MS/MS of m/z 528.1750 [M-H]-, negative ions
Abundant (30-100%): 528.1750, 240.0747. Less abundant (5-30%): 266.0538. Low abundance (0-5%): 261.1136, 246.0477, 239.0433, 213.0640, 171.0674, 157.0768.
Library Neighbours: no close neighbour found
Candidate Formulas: C28H27F4N3OS (+2.2 ppm), C30H28FN3O3S (-2.4 ppm), C28H22F3N7O (-2.9 ppm), C30H25F6NO (-3.3 ppm); 211 CHNOPSFCl formulas within 5 ppm
Formula: C28H22F3N7O
Fragments: 240.0747 C11H9F3N3-, 239.0433 C11H6F3N2O-, 213.0640 C10H8F3N2-, 171.0674 C9H7N4-
Class: Benzene and substituted derivatives / Anilides
Groups: amide, aniline nitrogen, benzene ring, pyridine, imidazole, pyrimidine, trifluoromethyl
Name: Nilotinib
Smiles: Cc1cn(-c2cc(NC(=O)c3ccc(C)c(Nc4nccc(-c5cccnc5)n4)c3)cc(C(F)(F)F)c2)cn1
Instrument: Orbitrap ID-X
Collision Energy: NCE 20/60 merged
